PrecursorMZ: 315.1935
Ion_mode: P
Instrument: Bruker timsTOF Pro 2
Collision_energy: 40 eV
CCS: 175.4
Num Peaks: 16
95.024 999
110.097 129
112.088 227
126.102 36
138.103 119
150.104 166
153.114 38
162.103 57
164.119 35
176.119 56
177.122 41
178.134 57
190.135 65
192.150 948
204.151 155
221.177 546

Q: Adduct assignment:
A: [M+H]+
Q: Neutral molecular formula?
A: C16H22N6O
Q: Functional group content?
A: amide; pyrrolidine; pyrazole
Q: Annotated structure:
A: [nH]1ccc(C(=O)N2CC(c3nc(C(C)C)n[nH]3)C(C3CC3)C2)n1
Q: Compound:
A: 5-[(3R,4R)-4-cyclopropyl-1-(1H-pyrazole-3-carbonyl)pyrrolidin-3-yl]-3-(propan-2-yl)-1H-1,2,4-triazole
